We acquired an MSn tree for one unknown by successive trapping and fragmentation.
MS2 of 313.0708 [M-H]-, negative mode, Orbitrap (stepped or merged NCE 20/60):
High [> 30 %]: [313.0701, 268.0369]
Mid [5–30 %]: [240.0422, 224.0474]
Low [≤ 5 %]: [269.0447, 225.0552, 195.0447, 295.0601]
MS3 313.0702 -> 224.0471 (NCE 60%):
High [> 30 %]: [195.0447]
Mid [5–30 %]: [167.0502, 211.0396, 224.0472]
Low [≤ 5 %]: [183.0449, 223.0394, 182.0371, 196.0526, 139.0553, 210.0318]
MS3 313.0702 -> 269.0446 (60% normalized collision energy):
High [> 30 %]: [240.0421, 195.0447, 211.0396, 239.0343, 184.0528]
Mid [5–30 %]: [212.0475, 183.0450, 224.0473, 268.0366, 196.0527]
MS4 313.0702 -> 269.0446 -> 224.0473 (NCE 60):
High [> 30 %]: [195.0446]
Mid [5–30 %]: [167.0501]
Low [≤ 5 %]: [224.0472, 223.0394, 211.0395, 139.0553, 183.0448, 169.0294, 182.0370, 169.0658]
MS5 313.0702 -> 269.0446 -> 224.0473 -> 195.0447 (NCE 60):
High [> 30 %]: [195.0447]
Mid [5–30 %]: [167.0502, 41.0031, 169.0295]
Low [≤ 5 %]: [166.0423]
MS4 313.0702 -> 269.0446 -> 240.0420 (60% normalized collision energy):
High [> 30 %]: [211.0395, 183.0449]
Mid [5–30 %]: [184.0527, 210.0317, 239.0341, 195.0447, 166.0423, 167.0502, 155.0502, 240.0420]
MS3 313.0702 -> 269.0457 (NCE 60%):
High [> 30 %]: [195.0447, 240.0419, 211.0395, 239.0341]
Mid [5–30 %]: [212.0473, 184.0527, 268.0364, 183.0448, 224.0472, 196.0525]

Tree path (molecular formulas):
C17H13O6- -(C3H5O3)-> C14H8O3-
C17H13O6- -(C2H4O)-> C15H9O5- -(CHO2)-> C14H8O3- -(CHO)-> C13H7O2-
C17H13O6- -(C2H4O)-> C15H9O5- -(CHO)-> C14H8O4-
Question: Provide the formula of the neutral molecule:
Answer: C17H14O6
Question: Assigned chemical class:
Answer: Anthracenes / Anthraquinones
Question: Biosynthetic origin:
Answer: Polyketides / Polycyclic aromatic polyketides
Question: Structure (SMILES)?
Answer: CC(O)Cc1cc(O)c2c(c1)C(=O)c1cc(O)cc(O)c1C2=O
Question: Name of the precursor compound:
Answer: 1,3,8-trihydroxy-6-[(2S)-2-hydroxypropyl]anthracene-9,10-dione
